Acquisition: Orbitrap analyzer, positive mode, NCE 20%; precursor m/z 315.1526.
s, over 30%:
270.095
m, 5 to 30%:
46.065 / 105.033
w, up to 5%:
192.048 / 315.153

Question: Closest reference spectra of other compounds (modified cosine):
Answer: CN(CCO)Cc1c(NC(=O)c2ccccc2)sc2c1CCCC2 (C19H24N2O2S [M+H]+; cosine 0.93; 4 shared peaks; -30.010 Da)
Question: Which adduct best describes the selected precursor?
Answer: [M+H]+
Question: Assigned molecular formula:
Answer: C18H22N2OS
Question: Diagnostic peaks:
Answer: 105.033 = benzoyl
Question: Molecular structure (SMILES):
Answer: CN(C)Cc1sc2c(c1NC(=O)c1ccccc1)CCCC2
